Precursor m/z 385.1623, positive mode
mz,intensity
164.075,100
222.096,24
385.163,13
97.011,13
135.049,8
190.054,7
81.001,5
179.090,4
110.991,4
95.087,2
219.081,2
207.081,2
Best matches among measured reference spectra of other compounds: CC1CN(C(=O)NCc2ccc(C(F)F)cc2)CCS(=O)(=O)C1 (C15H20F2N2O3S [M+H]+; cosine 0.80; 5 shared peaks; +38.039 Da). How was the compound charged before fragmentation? [M+H]+. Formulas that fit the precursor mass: C26H24OS (+0.6 ppm), C18H28N2O3S2 (+2.3 ppm), C21H19F3N4 (-3.0 ppm), C19H29O4PS (+6.8 ppm), C11H20ClF3N10 (+9.7 ppm); 105 CHNOPSFCl formulas within 10 ppm. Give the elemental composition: C18H28N2O3S2. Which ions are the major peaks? 222.096 C12H16NOS+; 190.054 C7H12NO3S+; 179.090 C11H15S+; 164.075 C6H14NO2S+; 135.049 C5H11O2S+; 97.011 C5H5S+; 81.001 CH5O2S+. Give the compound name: 6-methyl-1,1-dioxo-N-{[1-(thiophen-2-yl)cyclohexyl]methyl}-1lambda6,4-thiazepane-4-carboxamide. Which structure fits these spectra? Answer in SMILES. CC1CN(C(=O)NCC2(c3cccs3)CCCCC2)CCS(=O)(=O)C1. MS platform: Bruker timsTOF Pro 2. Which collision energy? 20/40/60 eV combined. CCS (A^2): 184.4.
